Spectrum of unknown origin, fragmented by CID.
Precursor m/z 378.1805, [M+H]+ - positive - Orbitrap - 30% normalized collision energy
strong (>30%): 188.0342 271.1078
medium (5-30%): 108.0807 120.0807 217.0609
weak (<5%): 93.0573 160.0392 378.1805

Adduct [M+H]+ -> M = 378.1805 - 1.0073 = 377.1732 Da
Got 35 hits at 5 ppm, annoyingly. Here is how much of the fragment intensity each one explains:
C20H25F2N3S -1.3 ppm, 99%
C22H23N3O3 -1.9 ppm, 100%
C13H25FN7O3P -2.2 ppm, 99%
C19H24FN3O4 -4.9 ppm, 100%
Fragment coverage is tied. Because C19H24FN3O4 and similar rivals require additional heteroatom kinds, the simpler C22H23N3O3 is chosen (-1.9 ppm; RDBE 13).
The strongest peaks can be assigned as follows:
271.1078 C15H15N2O3+, loss of C7H9N
217.0609 C11H9N2O3+, loss of C11H15N
188.0342 C10H6NO3+, loss of C12H18N2
160.0392 C9H6NO2+, loss of C13H18N2O
120.0807 C8H10N+, loss of C14H14N2O3
108.0807 C7H10N+, loss of C15H14N2O3
We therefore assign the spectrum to CN1C(=O)c2ccc(C(=O)N3CCC(N(C)c4ccccc4)CC3)cc2C1=O, a compound of formula C22H23N3O3.
